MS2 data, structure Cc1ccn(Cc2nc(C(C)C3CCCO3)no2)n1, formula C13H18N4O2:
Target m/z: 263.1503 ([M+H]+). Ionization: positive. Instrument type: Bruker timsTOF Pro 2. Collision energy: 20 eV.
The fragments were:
m/z 95.061 100; 99.081 57; 263.150 57; 141.103 38; 123.056 15; 124.076 13; 165.077 10; 140.082 8; 153.103 5; 81.070 4; 181.097 4; 86.061 3
